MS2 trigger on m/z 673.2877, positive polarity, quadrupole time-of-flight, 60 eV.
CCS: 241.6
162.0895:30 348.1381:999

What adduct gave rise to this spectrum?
[2M+Na]+
From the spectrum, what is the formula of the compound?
C17H21F2NO3
Give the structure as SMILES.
O=C(O)CCC1CCCCN1C(=O)CCc1cc(F)ccc1F
Q: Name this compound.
3-{1-[3-(2,5-difluorophenyl)propanoyl]piperidin-2-yl}propanoic acid
